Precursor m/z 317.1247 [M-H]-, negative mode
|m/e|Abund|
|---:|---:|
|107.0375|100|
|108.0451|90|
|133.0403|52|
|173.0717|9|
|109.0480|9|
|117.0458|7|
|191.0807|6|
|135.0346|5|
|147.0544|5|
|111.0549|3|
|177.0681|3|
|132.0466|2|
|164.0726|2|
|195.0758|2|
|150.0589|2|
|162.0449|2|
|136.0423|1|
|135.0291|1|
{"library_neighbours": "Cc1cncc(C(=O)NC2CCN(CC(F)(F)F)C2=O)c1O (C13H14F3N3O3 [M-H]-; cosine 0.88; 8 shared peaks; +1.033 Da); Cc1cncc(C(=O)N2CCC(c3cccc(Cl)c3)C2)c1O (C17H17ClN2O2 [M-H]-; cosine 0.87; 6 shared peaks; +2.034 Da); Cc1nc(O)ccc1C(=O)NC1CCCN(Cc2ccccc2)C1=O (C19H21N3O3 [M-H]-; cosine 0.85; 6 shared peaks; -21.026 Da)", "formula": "C15H18N4O4", "precursor_ion": "C15H17N4O4-", "fragments": "173.0717 C10H9N2O-; 133.0403 C7H5N2O-; 108.0451 C6H6NO-", "smiles": "n1cc(C)c(O)c(C(=O)N2CCOC(c3nnc(CC)o3)C2)c1", "instrument": "Bruker timsTOF Pro 2", "collision_energy": "60 eV", "ccs": "174.4"}
